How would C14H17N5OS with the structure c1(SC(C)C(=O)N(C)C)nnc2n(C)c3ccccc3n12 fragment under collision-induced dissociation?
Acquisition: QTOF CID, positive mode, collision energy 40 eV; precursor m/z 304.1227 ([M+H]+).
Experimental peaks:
72.0446=4 C3H6NO+,72.0808=31 C4H10N+,100.0759=8 C5H10NO+,119.0606=8,129.0450=4,131.0607=17,146.0718=35,158.0719=3,160.0090=3,172.0860=10,173.0848=8,175.0331=100,177.0289=6,189.0361=8,203.0388=4 C9H7N4S+,204.0458=3,205.0547=6 C9H9N4S+,231.0703=29 C11H11N4S+,259.0651=9 C12H11N4OS+
